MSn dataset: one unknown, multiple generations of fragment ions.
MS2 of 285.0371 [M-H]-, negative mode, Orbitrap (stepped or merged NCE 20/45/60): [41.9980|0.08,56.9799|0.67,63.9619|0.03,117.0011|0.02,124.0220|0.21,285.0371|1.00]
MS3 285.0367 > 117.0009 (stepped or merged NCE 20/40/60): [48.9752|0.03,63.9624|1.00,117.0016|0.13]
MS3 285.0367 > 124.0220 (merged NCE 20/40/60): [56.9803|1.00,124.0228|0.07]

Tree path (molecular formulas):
C11H13N2O3S2- -(C7H8N2OS)-> C4H5O2S-
C11H13N2O3S2- -(C5H7NO3S)-> C6H6NS-
- Candidate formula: C11H14N2O3S2
- Compound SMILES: O=C(NS(=O)(=O)C1CCC1)c1cnc(C2CC2)s1
